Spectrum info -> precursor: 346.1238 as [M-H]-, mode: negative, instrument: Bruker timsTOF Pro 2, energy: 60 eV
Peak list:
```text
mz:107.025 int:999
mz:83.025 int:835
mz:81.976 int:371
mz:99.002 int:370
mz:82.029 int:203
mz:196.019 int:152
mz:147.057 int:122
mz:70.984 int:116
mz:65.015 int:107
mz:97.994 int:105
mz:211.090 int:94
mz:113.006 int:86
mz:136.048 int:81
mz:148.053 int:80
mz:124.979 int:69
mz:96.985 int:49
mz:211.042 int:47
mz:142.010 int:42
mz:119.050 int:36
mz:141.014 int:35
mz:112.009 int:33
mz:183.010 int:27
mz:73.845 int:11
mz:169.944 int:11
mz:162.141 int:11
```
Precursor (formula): C17H20N3O3S-
Determine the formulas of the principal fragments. 142.010 C4H4N3OS-; 141.014 C5H5N2OS-; 119.050 C8H7O-; 99.002 C3H3N2S-; 96.985 C3HN2S-; 82.029 C4H4NO-; 81.976 C3NS-
Assign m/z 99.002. C3H3N2S-
Which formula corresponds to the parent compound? C17H21N3O3S
Present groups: amide; methoxy; benzene ring; thiazole
Suggested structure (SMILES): COc1ccc(CCC(C)NC(=O)c2csc(NC(C)=O)n2)cc1
